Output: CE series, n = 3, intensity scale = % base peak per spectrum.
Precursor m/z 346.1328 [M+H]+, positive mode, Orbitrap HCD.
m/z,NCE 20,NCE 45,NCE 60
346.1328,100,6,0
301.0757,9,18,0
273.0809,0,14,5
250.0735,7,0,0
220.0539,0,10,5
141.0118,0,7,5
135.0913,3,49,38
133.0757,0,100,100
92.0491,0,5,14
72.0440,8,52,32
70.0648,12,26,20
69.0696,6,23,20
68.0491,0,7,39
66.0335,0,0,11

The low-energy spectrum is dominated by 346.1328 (C16H20N5O2S+), the high-energy spectrum by 133.0757 (C8H9N2+).
fragments: 301.0757 C14H13N4O2S+, 273.0809 C13H13N4OS+, 135.0913 C8H11N2+, 133.0757 C8H9N2+, 72.0440 C3H6NO+
formula: C16H19N5O2S
smiles: Cc1cc(C(=O)Nc2nc(C)c(C(=O)N(C)C)s2)nc(C2CC2)n1
